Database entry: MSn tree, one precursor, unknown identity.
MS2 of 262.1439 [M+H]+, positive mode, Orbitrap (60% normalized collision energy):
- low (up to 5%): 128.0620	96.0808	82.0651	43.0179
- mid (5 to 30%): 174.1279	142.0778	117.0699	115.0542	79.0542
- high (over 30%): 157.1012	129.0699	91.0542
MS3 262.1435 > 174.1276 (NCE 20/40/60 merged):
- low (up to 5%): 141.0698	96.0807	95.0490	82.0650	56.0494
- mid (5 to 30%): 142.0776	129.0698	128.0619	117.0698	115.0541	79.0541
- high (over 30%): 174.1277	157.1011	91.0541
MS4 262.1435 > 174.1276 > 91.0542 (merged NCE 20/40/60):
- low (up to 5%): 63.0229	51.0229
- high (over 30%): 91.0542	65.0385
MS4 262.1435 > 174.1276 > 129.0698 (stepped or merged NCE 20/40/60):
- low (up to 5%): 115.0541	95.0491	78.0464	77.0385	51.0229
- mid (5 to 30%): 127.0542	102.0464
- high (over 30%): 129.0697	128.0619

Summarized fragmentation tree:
C15H20NO3+ -(C3H4O3)-> C12H16N+ -(C5H9N)-> C7H7+
C15H20NO3+ -(C3H4O3)-> C12H16N+ -(C2H7N)-> C10H9+
{"formula": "C15H19NO3", "smiles": "CC(=O)NC1(C(=O)O)CCC(c2ccccc2)CC1"}
